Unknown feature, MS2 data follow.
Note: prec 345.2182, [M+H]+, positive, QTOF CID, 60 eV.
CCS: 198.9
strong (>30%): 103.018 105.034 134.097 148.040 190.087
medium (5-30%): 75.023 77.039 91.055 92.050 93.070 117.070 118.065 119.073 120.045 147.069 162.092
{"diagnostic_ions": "105.034 = benzoyl, 77.039 = phenyl", "formula": "C20H28N2O3", "smiles": "CC(C)NC(=O)c1ccc(C(=O)N2CCC(OCC3CC3)CC2)cc1"}
